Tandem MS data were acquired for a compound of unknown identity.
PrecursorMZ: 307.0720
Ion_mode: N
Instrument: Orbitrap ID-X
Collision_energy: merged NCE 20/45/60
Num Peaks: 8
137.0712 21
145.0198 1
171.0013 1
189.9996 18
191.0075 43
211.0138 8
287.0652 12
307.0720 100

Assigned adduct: [M-H]-. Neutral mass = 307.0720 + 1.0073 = 308.0793 Da.
With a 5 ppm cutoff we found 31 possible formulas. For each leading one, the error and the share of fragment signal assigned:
C15H14F2N2OS -0.7 ppm, 100%
C12H13ClN6O2 +1.4 ppm, 86%
C8H14FN6O4P -1.8 ppm, 99%
C11H13N6O3P +2.0 ppm, 86%
C9H14ClFN6O3 -2.3 ppm, 99%
Top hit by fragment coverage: C15H14F2N2OS [-0.7 ppm, RDBE 9]
Key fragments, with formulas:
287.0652 C15H12FN2OS-, loss of hydrogen fluoride (FH)
211.0138 C9H5F2N2S-, loss of C6H8O
191.0075 C9H4FN2S-, loss of C6H9FO
189.9996 C9H3FN2S-, loss of C6H10FO
Cleavage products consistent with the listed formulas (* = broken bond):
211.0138 *Nc1nc(-c2ccc(F)cc2F)cs1
The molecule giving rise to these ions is O=C(Nc1nc(-c2ccc(F)cc2F)cs1)C1CCCC1 (C15H14F2N2OS).
